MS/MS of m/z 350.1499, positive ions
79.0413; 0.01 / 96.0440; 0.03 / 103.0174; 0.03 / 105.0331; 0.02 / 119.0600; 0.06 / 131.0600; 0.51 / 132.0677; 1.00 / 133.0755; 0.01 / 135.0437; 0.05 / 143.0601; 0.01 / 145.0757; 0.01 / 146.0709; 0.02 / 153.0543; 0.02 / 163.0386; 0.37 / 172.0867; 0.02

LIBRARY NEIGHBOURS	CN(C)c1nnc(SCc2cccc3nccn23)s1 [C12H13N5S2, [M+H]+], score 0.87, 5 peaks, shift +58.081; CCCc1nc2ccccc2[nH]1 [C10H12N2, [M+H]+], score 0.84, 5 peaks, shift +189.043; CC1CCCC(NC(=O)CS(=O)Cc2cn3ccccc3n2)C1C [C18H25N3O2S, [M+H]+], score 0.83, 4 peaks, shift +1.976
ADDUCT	[M+H]+
CANDIDATE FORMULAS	C20H19N3O3 (-0.1 ppm), C15H19F4N3O2 (+3.7 ppm), C13H16FN9O2 (+4.4 ppm); 31 CHNOPSFCl formulas within 5 ppm
FORMULA	C20H19N3O3
PRECURSOR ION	C20H20N3O3+
FRAGMENTS	163.0386 C9H7O3+, 132.0677 C8H8N2+, 131.0600 C8H7N2+
SMILES	COC(=O)c1ccc(C(=O)N(Cc2cnc3ccccn23)C2CC2)cc1
INSTRUMENT	Orbitrap ID-X
COLLISION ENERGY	60% (normalized)
